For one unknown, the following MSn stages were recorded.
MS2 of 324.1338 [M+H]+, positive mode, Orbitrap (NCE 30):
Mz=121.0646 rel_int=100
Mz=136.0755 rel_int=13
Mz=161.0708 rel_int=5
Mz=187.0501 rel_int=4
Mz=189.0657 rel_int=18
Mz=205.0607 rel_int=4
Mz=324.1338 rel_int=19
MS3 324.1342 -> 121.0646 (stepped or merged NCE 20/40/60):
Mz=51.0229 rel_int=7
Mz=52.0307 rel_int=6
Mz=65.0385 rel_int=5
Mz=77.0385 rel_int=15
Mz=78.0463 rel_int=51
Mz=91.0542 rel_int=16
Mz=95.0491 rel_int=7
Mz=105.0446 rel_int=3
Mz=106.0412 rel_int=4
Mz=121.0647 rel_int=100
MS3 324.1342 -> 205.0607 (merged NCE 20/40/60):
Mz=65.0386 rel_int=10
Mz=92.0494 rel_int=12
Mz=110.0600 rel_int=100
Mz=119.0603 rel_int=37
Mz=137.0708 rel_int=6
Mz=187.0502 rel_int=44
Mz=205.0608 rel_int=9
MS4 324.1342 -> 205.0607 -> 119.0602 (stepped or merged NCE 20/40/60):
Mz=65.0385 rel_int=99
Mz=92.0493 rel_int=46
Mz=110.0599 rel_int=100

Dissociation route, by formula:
C18H18N3O3+ -(C10H9N3O2)-> C8H9O+
1. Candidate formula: C18H17N3O3
2. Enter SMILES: COc1ccc(CNC(=O)c2cnc3ccc(C)cn3c2=O)cc1
